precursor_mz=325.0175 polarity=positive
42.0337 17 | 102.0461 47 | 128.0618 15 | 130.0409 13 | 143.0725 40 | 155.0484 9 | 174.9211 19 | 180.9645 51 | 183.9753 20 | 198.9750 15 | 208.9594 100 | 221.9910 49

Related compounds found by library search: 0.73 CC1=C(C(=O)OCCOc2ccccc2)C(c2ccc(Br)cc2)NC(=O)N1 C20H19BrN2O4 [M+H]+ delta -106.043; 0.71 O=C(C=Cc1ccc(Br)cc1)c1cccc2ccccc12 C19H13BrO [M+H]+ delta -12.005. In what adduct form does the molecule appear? [M+H]+. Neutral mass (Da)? 324.0110. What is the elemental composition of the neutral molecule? C13H13BrN2O3. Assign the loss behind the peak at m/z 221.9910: C3H5NO3. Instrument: Orbitrap ID-X. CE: 60% (normalized).
